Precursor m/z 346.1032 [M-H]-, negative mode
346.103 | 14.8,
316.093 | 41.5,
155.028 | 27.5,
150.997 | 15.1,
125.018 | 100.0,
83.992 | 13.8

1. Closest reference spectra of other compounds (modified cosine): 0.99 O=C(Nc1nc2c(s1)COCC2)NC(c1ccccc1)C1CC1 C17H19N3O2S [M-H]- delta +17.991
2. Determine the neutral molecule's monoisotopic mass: 347.1104
3. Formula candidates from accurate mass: C11H26ClN3O3S2 (+0.2 ppm), C17H18FN3O2S (+0.3 ppm), C12H21F4N3S2 (-2.4 ppm), C14H19ClF5NO (+8.5 ppm); 77 CHNOPSFCl formulas within 10 ppm
4. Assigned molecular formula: C17H18FN3O2S
5. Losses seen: CH2O (formaldehyde) to 316.093
6. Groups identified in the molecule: urea, benzene ring, thiazole, aryl fluoride
7. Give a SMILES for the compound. C1COCc2sc(NC(=O)NCC3(c4cccc(F)c4)CC3)nc21
8. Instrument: Bruker timsTOF Pro 2
9. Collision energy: 20/40/60 eV combined
10. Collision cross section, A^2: 188.2
